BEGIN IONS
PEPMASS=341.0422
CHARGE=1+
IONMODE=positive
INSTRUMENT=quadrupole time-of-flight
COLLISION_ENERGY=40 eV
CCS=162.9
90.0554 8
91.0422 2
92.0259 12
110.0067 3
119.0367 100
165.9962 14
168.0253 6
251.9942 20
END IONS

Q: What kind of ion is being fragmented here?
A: [M+H]+
Q: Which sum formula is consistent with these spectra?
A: C11H11F3N2O5S
Q: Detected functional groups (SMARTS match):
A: ester, amide, methoxy, aniline nitrogen, sulfonamide, benzene ring, trifluoromethyl
Q: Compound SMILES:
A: COC(=O)CNC(=O)c1ccccc1NS(=O)(=O)C(F)(F)F
